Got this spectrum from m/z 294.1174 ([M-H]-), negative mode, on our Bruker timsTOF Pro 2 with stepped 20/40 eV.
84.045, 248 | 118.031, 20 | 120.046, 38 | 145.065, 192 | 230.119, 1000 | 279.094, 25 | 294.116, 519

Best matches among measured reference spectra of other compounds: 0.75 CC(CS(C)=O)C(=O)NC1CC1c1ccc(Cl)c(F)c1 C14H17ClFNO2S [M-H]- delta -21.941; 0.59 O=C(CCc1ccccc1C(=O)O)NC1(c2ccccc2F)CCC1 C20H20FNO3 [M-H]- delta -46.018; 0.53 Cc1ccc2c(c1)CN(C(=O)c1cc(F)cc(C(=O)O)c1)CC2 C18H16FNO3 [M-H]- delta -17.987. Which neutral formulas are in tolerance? C15H21NO3S (+1.6 ppm), C13H23F2NS2 (+2.3 ppm), C12H25NO3S2 (-9.9 ppm); 22 CHNOPSFCl formulas within 10 ppm. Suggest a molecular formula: C15H21NO3S. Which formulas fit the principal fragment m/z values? 230.119 C14H16NO2-, 145.065 C10H9O-, 120.046 C7H6NO-, 84.045 C4H6NO-. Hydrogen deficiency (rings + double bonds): 6. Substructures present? amide, benzene ring. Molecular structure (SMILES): O=C(NC1CCCOc2ccccc21)C(C)CS(C)=O.
